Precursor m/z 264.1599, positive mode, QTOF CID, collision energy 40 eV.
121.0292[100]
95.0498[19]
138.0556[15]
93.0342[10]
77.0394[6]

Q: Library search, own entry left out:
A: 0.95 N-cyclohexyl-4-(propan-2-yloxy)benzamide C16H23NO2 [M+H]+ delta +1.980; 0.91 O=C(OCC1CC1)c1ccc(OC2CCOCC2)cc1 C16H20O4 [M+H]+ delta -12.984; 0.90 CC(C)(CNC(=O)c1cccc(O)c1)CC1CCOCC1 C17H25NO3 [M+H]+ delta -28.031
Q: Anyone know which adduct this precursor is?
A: [M+H]+
Q: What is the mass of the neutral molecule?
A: 263.1521
Q: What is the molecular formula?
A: C15H21NO3
Q: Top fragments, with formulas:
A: 138.0556 C7H8NO2+, 121.0292 C7H5O2+, 95.0498 C6H7O+, 93.0342 C6H5O+, 77.0394 C6H5+
Q: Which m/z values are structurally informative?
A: 77.0394 = phenyl
Q: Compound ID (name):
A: 4-[3-(tert-butoxy)cyclobutoxy]benzamide
Q: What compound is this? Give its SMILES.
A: CC(C)(C)OC1CC(Oc2ccc(C(N)=O)cc2)C1
